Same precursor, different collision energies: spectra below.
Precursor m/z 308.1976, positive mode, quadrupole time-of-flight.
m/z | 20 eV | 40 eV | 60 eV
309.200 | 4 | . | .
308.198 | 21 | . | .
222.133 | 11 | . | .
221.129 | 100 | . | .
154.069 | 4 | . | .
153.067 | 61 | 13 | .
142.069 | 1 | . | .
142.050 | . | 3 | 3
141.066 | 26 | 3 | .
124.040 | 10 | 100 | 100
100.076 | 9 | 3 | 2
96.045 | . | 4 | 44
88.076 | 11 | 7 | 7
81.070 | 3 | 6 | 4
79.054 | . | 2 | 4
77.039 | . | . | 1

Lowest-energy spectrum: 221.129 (C12H17N2O2+) on top. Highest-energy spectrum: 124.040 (C6H6NO2+) on top.
1. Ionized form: [M+H]+
2. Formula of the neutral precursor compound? C16H25N3O3
3. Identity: 4-[1-(2-ethyl-1,3-oxazole-4-carbonyl)-4-methylpiperidin-4-yl]morpholine
4. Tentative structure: CCc1nc(C(=O)N2CCC(C)(N3CCOCC3)CC2)co1
